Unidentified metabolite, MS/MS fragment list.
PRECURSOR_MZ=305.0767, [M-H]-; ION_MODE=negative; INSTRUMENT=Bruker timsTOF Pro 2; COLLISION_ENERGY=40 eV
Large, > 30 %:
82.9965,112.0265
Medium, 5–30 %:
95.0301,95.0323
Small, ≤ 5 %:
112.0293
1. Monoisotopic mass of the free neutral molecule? 306.0838
2. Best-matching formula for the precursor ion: C15H14FN2O2S-
3. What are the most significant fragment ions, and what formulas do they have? 112.0293 C4H4N2O2-; 95.0301 C6H4F-; 82.9965 C4H3S-
4. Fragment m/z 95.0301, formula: C6H4F-
5. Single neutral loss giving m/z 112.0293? C11H10FS
6. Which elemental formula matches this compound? C15H15FN2O2S
7. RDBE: 9
8. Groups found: amide, benzene ring, thiophene, aryl fluoride
9. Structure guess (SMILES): CN(Cc1ccc(F)cc1)C(=O)CNC(=O)c1cccs1
